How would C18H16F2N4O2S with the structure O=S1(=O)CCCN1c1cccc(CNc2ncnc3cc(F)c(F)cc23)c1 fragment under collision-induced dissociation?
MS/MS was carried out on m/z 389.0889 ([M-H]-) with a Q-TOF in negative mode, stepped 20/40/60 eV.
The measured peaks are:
mz[138.0160] = 73; mz[145.0209] = 22 C8H2FN2-; mz[153.0271] = 45; mz[165.0275] = 97 C8H3F2N2-; mz[167.0436] = 90 C8H5F2N2-; mz[178.0227] = 367 C8H2F2N3-; mz[180.0384] = 162 C8H4F2N3-; mz[270.0851] = 37 C15H10F2N3-; mz[297.0966] = 699 C16H11F2N4-; mz[323.1113] = 21 C18H13F2N4-; mz[325.1281] = 94 C18H15F2N4-; mz[389.0892] = 999 C18H15F2N4O2S-
CCS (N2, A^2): 184.4
